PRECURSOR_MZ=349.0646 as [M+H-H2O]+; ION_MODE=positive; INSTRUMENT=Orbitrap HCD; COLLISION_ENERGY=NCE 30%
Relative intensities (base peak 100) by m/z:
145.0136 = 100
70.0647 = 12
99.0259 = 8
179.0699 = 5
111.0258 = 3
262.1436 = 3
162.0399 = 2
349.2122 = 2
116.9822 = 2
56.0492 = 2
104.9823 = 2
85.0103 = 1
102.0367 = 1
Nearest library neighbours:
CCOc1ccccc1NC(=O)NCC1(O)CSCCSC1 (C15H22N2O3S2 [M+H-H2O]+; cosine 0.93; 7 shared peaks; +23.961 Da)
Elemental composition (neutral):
C14H17F3N2O2S2
Which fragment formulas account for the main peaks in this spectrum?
145.0136 C6H9S2+, 111.0258 C6H7S+, 99.0259 C5H7S+, 70.0647 C4H8N+
The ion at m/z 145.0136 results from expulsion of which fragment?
C8H7F3N2O
Which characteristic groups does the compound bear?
alcohol; urea; thioether; benzene ring; trifluoromethyl
What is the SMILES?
O=C(NCC1(O)CSCCSC1)Nc1ccc(C(F)(F)F)cc1
